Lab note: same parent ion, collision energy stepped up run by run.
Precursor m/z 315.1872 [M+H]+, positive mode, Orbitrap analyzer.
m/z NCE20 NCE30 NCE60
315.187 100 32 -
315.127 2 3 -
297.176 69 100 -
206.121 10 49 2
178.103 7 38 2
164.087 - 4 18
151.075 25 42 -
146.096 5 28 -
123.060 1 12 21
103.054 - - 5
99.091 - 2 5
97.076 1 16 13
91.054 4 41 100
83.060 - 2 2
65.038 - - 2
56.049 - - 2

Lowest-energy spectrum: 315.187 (C19H24FN2O+) on top. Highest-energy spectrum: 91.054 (C7H7+) on top.
Question: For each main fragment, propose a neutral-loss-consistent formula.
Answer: 297.176 C19H22FN2+, 206.121 C12H15FN2+, 178.103 C11H13FN+, 164.087 C10H11FN+, 146.096 C10H12N+, 123.060 C8H8F+, 97.076 C5H9N2+, 91.054 C7H7+
Question: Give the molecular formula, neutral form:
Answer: C19H23FN2O
Question: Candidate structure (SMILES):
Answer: OC(CN1CCN(Cc2ccccc2)CC1)c1ccc(F)cc1
